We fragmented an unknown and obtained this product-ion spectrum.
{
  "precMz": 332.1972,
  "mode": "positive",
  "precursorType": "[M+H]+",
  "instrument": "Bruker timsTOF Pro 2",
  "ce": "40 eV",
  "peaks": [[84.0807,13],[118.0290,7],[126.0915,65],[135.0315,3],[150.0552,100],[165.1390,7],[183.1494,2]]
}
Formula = C18H25N3O3
Smiles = COc1cc(CC(=O)N2CCCC2CN(C(C)=O)C2CC2)ccn1
